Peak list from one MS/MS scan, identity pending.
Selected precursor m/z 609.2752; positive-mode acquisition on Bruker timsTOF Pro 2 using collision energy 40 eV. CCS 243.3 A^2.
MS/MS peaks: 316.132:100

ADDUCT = [2M+Na]+
FORMULA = C16H20FNO3
SMILES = COc1ccc(C(=O)N2CC(F)CC2CO)cc1C1CC1
NAME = [(2S,4S)-1-(3-cyclopropyl-4-methoxybenzoyl)-4-fluoropyrrolidin-2-yl]methanol
